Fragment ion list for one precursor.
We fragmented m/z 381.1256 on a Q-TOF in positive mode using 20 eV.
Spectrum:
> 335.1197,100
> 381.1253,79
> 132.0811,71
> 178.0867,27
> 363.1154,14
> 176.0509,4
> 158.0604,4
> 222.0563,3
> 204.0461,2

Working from [M+H]+: M = 381.1256 - 1.0073 = 380.1183 Da.
formula_candidates=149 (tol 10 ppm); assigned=C21H17FN2O4; error=+2.9 ppm; rdbe=14
Sub-formulas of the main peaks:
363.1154 C21H16FN2O3+, loss of water (H2O)
335.1197 C20H16FN2O2+, loss of formic acid (or H2O + CO) (CH2O2)
178.0867 C10H12NO2+, loss of C11H6FNO2
176.0509 C10H7FNO+, loss of C11H11NO3
158.0604 C10H8NO+, loss of C11H10FNO3
132.0811 C9H10N+, loss of C12H8FNO4
Parts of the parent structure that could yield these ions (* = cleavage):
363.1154 *C(=O)C1Cc2ccccc2CN1C(=O)Cc1coc(-c2ccc(F)cc2)n1
335.1197 *C1Cc2ccccc2CN1C(=O)Cc1coc(-c2ccc(F)cc2)n1
178.0867 *N1Cc2ccccc2CC1C(=O)O
176.0509 *Cc1coc(-c2ccc(F)cc2)n1
Compound: 2-{2-[2-(4-fluorophenyl)-1,3-oxazol-4-yl]acetyl}-1,2,3,4-tetrahydroisoquinoline-3-carboxylic acid. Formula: C21H17FN2O4. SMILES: O=C(O)C1Cc2ccccc2CN1C(=O)Cc1coc(-c2ccc(F)cc2)n1.
